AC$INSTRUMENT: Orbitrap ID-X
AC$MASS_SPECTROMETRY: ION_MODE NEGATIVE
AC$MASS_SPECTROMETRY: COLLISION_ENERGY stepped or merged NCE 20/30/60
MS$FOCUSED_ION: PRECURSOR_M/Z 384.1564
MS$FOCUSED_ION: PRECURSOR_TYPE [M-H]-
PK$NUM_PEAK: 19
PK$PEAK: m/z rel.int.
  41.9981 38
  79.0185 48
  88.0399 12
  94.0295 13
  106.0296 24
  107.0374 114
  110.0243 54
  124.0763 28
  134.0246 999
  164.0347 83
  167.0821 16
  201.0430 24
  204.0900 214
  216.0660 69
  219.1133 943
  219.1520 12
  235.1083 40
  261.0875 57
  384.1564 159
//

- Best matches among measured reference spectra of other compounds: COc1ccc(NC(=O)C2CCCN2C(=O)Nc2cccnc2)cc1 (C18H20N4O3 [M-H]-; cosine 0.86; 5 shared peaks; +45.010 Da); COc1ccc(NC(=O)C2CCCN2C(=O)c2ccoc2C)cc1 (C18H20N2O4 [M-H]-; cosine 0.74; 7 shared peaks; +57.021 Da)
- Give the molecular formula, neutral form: C20H23N3O5
- Substructure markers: 41.9981 = cyanate
- What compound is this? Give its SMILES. COc1ccc(NC(=O)C2CCCN2C(=O)C(C)NC(=O)c2ccco2)cc1
